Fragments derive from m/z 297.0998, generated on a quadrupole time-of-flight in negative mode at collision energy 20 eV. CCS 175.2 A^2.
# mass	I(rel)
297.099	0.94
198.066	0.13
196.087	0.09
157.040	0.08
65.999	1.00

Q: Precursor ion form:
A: [M-H]-
Q: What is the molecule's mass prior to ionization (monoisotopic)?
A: 298.1066
Q: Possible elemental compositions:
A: C15H14N4O3 (+1.6 ppm), C13H16F2N4S (+2.4 ppm), C12H18N4O3S (-9.7 ppm); 37 CHNOPSFCl formulas within 10 ppm
Q: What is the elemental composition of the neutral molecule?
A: C15H14N4O3
Q: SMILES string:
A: COc1cc(C(=O)Nc2cn(-c3ccccc3)nc2C)on1
